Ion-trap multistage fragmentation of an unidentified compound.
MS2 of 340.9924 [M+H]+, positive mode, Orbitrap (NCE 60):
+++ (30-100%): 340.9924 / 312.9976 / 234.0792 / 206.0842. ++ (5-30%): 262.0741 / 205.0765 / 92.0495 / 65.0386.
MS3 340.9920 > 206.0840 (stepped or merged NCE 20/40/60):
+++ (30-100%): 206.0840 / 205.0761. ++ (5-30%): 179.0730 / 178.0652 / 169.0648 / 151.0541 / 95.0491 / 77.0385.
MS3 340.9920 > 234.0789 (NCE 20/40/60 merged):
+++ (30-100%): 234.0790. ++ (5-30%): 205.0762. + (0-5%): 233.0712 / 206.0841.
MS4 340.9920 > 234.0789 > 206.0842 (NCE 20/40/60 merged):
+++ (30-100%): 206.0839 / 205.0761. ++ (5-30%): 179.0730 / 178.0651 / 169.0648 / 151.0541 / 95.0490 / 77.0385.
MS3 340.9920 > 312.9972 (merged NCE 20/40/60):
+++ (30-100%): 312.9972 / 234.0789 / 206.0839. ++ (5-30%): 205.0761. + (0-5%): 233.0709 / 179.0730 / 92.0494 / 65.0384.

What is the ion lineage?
C16H10BrN2O2+ -(CBrO)-> C15H10N2O+ -(CO)-> C14H10N2+
C16H10BrN2O2+ -(CO)-> C15H10BrN2O+
formula: C16H9BrN2O2
smiles: c1cccc2[nH]c(-c3cc4cc(Br)ccc4oc3=O)nc12
